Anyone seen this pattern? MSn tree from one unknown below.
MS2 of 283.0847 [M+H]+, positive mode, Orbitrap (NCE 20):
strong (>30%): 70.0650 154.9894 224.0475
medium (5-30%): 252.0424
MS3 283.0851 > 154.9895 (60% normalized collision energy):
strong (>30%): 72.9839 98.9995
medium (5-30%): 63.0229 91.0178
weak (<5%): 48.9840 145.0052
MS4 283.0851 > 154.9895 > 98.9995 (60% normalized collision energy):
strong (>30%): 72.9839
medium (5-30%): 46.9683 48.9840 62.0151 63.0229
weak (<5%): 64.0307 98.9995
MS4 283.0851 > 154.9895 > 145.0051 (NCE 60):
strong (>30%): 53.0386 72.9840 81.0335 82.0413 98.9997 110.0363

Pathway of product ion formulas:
C13H16ClN2O3+ -(C6H12N2O)-> C7H4ClO2+ -(C2O2)-> C5H4Cl+
1. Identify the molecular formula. C13H15ClN2O3
2. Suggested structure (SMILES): CNC(=O)C1CCCN1C(=O)c1ccc(O)c(Cl)c1
